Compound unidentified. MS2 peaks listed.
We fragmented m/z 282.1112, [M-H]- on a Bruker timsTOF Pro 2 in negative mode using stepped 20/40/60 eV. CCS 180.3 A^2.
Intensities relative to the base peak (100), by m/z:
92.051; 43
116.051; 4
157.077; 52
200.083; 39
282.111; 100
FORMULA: C13H13N7O
SMILES: Cc1cc(C(=O)NCc2nnn[nH]2)nn1-c1ccccc1
NAME: 5-methyl-1-phenyl-N-[(1H-1,2,3,4-tetrazol-5-yl)methyl]-1H-pyrazole-3-carboxamide
